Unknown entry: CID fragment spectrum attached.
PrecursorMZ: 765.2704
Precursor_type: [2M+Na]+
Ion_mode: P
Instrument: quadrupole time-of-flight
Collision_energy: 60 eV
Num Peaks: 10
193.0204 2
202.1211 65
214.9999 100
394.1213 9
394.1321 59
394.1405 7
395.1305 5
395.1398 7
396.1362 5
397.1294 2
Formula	C18H21N5O2S
Smiles	O=C(Nc1c[nH]nc1-c1nccs1)N(Cc1ccccc1)CC(O)CC
Name	1-benzyl-1-(2-hydroxybutyl)-3-[3-(1,3-thiazol-2-yl)-1H-pyrazol-4-yl]urea
